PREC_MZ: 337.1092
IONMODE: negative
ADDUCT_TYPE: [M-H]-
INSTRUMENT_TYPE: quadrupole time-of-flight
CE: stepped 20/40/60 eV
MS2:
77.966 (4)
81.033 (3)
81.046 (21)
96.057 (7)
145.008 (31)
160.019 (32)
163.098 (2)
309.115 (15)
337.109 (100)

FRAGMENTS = 309.115 C12H17N6O2S-, 160.019 C4H6N3O2S-, 145.008 C4H5N2O2S-, 96.057 C4H6N3-, 81.046 C4H5N2-, 77.966 NO2S-
NEUTRAL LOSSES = CO (carbon monoxide) to 309.115
FORMULA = C13H18N6O3S
RDBE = 8
SMILES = Cn1nccc1N1CCCC(NS(=O)(=O)c2ccnn2C)C1=O
